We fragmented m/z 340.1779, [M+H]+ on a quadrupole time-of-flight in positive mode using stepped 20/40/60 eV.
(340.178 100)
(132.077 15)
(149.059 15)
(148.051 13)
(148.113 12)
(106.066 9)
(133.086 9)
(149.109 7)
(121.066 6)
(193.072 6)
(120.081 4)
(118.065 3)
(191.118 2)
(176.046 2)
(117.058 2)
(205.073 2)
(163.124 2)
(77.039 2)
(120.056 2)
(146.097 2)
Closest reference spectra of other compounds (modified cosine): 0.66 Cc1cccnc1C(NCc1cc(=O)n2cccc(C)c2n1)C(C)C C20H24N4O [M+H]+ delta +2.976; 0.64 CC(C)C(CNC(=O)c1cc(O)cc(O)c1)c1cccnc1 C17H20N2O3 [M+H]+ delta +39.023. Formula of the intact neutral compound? C18H21N5O2. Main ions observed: 149.109 C9H13N2+; 148.113 C10H14N+; 148.051 C7H6N3O+. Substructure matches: amide; pyridine; imidazole. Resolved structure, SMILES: C(NC(=O)c1cc(=O)[nH]c2ncn(C)c12)c1cnccc1C(C)(C)C.
